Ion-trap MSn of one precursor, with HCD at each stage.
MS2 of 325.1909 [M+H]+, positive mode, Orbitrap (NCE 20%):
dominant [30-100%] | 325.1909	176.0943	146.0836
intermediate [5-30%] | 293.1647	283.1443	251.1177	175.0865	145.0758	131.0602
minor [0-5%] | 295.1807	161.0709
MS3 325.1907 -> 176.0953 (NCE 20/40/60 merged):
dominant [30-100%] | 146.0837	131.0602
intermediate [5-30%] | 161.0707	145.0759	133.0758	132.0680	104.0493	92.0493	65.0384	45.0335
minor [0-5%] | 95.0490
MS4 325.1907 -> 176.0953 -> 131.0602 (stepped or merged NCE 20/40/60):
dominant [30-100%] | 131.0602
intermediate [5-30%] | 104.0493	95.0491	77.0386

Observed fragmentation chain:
C20H25N2O2+ -(C10H13O)-> C10H12N2O+ -(C2H5O)-> C8H7N2+
Which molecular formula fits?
C20H24N2O2
Structural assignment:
COCn1c(COc2cc(C)ccc2C(C)C)nc2ccccc21
